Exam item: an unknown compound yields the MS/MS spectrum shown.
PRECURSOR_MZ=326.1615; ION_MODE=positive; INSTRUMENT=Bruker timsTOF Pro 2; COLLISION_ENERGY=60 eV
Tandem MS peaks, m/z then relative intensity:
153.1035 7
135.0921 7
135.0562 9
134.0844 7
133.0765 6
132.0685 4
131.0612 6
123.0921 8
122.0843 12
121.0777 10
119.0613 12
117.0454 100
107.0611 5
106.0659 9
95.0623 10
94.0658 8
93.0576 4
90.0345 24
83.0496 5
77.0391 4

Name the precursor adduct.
[M+H]+
Anyone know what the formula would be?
C17H19N5O2
Best-matching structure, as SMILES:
Cc1nc(C(=O)NCC2CCOC2c2ccnn2C)ccc1C#N
